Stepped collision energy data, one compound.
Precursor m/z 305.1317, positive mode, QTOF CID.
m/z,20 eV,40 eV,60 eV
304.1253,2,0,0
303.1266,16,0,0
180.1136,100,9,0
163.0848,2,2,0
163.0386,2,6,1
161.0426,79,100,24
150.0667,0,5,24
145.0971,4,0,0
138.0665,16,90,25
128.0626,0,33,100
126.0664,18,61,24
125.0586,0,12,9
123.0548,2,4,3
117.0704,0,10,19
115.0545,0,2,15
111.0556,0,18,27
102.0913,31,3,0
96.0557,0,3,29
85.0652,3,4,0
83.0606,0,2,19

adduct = [M+H]+
fragments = 161.0426 C10H9S+; 111.0556 C5H7N2O+; 102.0913 C5H12NO+; 96.0557 C6H8O+; 83.0606 C4H7N2+
formula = C16H20N2O2S
smiles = CC(NC(=O)NC1CCOCC1)c1cc2ccccc2s1
